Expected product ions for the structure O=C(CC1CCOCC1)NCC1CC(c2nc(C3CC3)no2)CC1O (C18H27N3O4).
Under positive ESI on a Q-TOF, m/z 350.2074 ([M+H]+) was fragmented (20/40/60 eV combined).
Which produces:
mass/charge: 77.039, 79.055, 81.071, 83.050, 96.081, 107.050, 122.060, 124.077, 127.076, 177.103, 189.103, 206.130, 224.140, 314.186, 332.198, 350.208
I: 10, 17, 4, 56, 2, 21, 3, 4, 17, 4, 38, 66, 31, 3, 100, 84
label: C6H5+, C6H7+, C6H9+, C5H7O+, C6H10N+, C7H7O+, C7H8NO+, C7H10NO+, C7H11O2+, C10H13N2O+, C11H13N2O+, C11H16N3O+, C11H18N3O2+, C18H24N3O2+, C18H26N3O3+, C18H28N3O4+
CCS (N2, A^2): 183.9
